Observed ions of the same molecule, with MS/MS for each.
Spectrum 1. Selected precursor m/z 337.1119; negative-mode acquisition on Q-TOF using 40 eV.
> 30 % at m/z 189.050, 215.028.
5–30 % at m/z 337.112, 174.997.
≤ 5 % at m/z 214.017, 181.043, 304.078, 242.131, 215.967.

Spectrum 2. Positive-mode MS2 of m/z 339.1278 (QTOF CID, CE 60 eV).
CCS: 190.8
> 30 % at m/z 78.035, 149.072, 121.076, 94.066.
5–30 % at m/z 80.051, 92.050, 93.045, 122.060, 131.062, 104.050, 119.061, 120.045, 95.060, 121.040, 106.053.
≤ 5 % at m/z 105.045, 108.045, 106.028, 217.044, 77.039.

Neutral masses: 338.1192 from 337.1119 as [M-H]-; 338.1205 from 339.1278 as [M+H]+.
FORMULA: C18H18N4OS
FRAGMENTS: from the [M-H]- precursor, 215.028 C11H7N2OS-; 189.050 C10H9N2S-; 174.997 C8H3N2OS-
SMILES: CN(C)c1ncccc1C(=O)Nc1ccc2nc(C3CC3)sc2c1
